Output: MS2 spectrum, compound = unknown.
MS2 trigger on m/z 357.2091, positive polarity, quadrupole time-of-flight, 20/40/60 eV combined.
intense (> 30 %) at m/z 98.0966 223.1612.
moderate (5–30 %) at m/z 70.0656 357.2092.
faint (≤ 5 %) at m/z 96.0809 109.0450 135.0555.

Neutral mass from [M+H]+: 357.2091 - 1.0073 = 356.2018 Da.
formula_candidates=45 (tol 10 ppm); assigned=C20H25FN4O; error=+1.6 ppm; rdbe=10
Product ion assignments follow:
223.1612 C13H20FN2+, loss of C7H6N2O
109.0450 C7H6F+, loss of C13H20N4O; fluorobenzyl
98.0966 C6H12N+, loss of C14H14FN3O
70.0656 C4H8N+, loss of C16H18FN3O
Which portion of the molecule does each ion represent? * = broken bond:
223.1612 *N(Cc1ccccc1F)C1CCN(C)CC1
109.0450 *Cc1ccccc1F
98.0966 *C1CCN(C)CC1
Final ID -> CN1CCC(N(Cc2ccccc2F)C(=O)NCc2ccncc2)CC1 | C20H25FN4O
